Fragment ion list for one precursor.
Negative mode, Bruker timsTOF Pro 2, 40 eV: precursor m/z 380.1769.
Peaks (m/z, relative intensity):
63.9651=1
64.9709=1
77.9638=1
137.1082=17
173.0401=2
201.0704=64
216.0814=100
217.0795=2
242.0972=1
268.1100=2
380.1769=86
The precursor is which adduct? [M-H]-. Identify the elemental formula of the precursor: C17H26N5O3S-. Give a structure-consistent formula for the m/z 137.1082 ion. C8H13N2-. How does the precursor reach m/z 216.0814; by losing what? C9H12N2O. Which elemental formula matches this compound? C17H27N5O3S. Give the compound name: 3,5-diethyl-1-methyl-N-[(2R,3S)-2-(1-methyl-1H-pyrazol-4-yl)oxan-3-yl]-1H-pyrazole-4-sulfonamide. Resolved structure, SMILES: CCc1nn(C)c(CC)c1S(=O)(=O)NC1CCCOC1c1cnn(C)c1.
